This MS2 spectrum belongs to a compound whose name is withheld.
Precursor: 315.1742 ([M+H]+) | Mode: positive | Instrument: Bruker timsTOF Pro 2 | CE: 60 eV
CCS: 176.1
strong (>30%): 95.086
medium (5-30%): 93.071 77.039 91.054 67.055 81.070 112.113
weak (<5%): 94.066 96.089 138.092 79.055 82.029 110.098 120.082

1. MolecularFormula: C15H26N2O3S
2. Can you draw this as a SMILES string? O=C(NCCS(=O)(=O)CC1CCC1)N1CC2CCCC2C1
